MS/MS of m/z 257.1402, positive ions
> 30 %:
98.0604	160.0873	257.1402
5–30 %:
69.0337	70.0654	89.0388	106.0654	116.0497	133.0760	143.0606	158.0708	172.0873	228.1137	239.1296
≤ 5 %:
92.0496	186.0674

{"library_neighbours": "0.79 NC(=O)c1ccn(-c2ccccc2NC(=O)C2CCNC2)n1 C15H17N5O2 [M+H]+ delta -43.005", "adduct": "[M+H]+", "neutral_mass": "256.1324", "formula": "C14H16N4O", "smiles": "O=C(Nc1cccc(-c2cc[nH]n2)c1)C1CCNC1", "instrument": "Bruker timsTOF Pro 2", "collision_energy": "stepped 20/40/60 eV", "ccs": "166.4"}
